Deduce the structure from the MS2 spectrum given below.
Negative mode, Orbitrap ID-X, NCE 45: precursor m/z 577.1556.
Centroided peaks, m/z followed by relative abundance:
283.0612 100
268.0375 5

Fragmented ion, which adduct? [M-H]-. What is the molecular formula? C27H30O14. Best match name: Yuankanin. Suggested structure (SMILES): COc1cc(OC2OC(COC3OCC(O)C(O)C3O)C(O)C(O)C2O)c2c(=O)cc(-c3ccc(O)cc3)oc2c1.
